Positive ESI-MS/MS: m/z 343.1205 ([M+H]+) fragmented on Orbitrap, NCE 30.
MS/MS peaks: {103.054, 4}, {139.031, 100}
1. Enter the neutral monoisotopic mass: 342.1135
2. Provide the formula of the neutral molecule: C19H19ClN2O2
3. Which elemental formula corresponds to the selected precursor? C19H20ClN2O2+
4. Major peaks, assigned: 139.031 C8H8Cl+, 103.054 C8H7+
5. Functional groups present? imide; secondary amine; benzene ring; aryl chloride
6. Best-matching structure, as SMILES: Cc1ccc(N2C(=O)CC(NCCc3ccc(Cl)cc3)C2=O)cc1
